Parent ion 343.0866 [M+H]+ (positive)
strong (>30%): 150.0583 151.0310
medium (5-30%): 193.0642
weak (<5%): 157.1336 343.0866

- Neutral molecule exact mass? 342.0805
- Formula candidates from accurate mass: C24H10N2O (0.0 ppm), C12H17ClF2N2O5 (-0.2 ppm), C15H19ClN2O3S (-3.4 ppm), C10H16F2N4O5S (-4.7 ppm), C15H16ClF5O (-4.9 ppm); 52 CHNOPSFCl formulas within 5 ppm
- Provide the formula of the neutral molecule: C15H19ClN2O3S
- Calculate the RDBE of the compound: 7
- Structure, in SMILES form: O=C(NC1CCc2c(Cl)cccc21)N1CCCS(=O)(=O)CC1
- Which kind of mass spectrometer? Orbitrap ID-X
- Which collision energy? NCE 15%
